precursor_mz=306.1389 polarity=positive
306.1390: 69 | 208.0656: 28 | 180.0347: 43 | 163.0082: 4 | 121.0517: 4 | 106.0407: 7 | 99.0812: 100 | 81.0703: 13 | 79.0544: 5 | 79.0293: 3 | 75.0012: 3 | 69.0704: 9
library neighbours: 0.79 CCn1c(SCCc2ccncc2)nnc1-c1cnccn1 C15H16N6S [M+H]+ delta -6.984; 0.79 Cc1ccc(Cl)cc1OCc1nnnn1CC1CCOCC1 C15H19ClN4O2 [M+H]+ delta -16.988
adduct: [M+H]+
neutral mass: 305.1310
candidate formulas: C10H22ClF2N3O3 (-0.5 ppm), C14H19N5OS (+1.9 ppm), C11H17F6N3 (-3.4 ppm), C12H24N3O2PS (-3.5 ppm), C18H21ClFN (-9.9 ppm); 28 CHNOPSFCl formulas within 10 ppm
formula: C14H19N5OS
smiles: CCn1c(SCC2CCOCC2)nnc1-c1cnccn1
instrument: Bruker timsTOF Pro 2
collision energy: stepped 20/40/60 eV
ccs: 169.1
